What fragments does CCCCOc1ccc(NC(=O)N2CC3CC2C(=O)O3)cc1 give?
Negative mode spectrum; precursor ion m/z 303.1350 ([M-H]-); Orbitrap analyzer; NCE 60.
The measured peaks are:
112.0398 / 155, 134.0240 / 485, 161.0474 / 1000
